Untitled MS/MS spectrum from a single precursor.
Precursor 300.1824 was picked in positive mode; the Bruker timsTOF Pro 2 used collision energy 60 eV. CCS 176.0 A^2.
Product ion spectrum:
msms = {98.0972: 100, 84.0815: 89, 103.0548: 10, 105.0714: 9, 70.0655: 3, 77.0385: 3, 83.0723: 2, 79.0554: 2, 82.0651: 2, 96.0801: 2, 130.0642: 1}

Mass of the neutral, [M+H]+ basis: 300.1824 - 1.0073 = 299.1751 Da
Exam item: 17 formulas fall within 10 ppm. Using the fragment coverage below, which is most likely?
C16H21N5O +1.7 ppm, 100%
C13H22FN5O2 -2.1 ppm, 99%
C14H26N3O2P -3.8 ppm, 99%
C13H25N5OS -9.6 ppm, 99%
Fragments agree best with C16H21N5O, which has 9 rings plus double bonds and a +1.7 ppm error.
Annotated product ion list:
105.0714 C8H9+, loss of C8H13N5O
103.0548 C8H7+, loss of C8H15N5O
98.0972 C6H12N+, loss of C10H10N4O
84.0815 C5H10N+, loss of C11H12N4O; tetrahydropyridinium (piperidine type)
70.0655 C4H8N+, loss of C12H14N4O
Observed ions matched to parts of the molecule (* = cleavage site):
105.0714 *Cc1ccccc1C
103.0548 *Cc1ccccc1C
84.0815 *N1CCCCC1
Thus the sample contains 2-{5-[(2-methylphenyl)methyl]-2H-1,2,3,4-tetrazol-2-yl}-1-(piperidin-1-yl)ethan-1-one (C16H21N5O), drawn as C1CCCCN1C(=O)Cn1nnc(Cc2ccccc2C)n1.
